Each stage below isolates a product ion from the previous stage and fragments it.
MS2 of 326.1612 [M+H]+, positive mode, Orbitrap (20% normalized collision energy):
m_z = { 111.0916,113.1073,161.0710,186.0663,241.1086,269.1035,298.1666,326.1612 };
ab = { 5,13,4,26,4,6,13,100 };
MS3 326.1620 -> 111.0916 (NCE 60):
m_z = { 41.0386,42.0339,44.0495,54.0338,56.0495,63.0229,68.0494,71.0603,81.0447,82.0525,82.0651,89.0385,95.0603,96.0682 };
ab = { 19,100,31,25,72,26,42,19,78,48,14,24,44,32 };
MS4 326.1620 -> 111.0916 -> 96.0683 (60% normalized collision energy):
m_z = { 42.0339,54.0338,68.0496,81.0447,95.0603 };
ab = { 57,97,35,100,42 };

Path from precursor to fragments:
C17H20N5O2+ -(C11H9N3O2)-> C6H11N2+ -(CH3)-> C5H8N2+
Formula	C17H19N5O2
Smiles	Cc1ccc(-n2cnnc2)c(C(=O)N2CCN(C3CC3)C(=O)C2)c1
